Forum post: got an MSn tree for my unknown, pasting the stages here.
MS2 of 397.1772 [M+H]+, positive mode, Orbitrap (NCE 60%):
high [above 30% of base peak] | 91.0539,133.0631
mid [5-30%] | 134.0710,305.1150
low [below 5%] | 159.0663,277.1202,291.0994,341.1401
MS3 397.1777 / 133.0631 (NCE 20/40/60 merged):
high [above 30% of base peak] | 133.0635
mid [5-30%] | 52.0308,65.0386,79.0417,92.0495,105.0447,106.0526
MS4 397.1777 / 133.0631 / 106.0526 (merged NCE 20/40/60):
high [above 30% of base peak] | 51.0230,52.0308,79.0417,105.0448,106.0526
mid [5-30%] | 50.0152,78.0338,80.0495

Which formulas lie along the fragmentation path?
C23H21N6O+, minus C16H14N3O gives C7H7N3+, minus CHN gives C6H6N2+
Q: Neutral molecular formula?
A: C23H20N6O
Q: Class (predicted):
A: Benzodiazines
Q: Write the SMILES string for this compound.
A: COc1cccc2c(NCc3ccccc3)nc(-n3c(N)nc4ccccc43)nc12
